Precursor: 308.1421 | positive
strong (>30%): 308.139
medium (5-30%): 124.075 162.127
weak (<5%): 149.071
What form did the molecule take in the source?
[M+H]+
Possible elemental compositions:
C14H23ClFNO3 (-0.7 ppm), C15H21N3O2S (-2.0 ppm), C9H20F3N3O5 (-2.2 ppm), C23H17N (-4.2 ppm), C8H21N9S2 (-4.3 ppm); 15 CHNOPSFCl formulas within 5 ppm
Write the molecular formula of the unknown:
C15H21N3O2S
Looking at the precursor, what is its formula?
C15H22N3O2S+
Which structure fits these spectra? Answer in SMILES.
Cc1nc(-c2c[nH]c(C(=O)NC(C)(C)C(C)(C)O)c2)cs1
Instrument:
Orbitrap ID-X
Energy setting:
20% (normalized)
